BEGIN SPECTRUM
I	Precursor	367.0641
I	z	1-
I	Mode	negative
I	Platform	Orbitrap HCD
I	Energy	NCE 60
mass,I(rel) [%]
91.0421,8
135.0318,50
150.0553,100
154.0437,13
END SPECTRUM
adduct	[M+Cl]-
formula	C15H16N4O3S
fragments	154.0437 C6H8N3S-, 135.0318 C5H3N4O-, 91.0421 C6H5N-
groups	ester, methoxy, urea, thioether, benzene ring, pyrazole
smiles	COC(=O)c1ccc(NC(=O)Nc2c3c(nn2C)CSC3)cc1
